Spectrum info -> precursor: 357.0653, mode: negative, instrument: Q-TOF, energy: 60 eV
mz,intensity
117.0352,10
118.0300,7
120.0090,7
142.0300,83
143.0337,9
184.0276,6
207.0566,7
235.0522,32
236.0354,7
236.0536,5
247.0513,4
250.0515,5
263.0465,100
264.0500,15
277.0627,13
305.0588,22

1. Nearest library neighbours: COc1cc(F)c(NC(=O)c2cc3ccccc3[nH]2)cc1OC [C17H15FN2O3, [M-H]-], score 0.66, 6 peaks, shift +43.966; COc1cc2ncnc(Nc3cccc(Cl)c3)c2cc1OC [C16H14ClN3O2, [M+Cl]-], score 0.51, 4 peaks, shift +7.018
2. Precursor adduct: [M-H]-
3. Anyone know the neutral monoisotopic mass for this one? 358.0720
4. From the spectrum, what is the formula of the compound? C18H15ClN2O4
5. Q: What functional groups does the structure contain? phenol; methoxy; benzene ring; pyrimidine
6. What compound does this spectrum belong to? 2-[1-chloro-2-(4-hydroxyphenyl)ethenyl]-6,7-dimethoxy-3,4-dihydroquinazolin-4-one
7. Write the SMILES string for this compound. COc1cc2nc(C(Cl)=Cc3ccc(O)cc3)[nH]c(=O)c2cc1OC
